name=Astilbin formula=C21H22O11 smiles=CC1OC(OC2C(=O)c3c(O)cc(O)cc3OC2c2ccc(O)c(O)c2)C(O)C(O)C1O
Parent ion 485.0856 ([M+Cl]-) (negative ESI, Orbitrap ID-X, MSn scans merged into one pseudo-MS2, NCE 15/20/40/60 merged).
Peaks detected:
strong (>30%): 449.108 [C21H21O11-]
medium (5-30%): 107.013 [C6H3O2-] 151.003 [C7H3O4-] 152.011 [C7H4O4-] 303.049
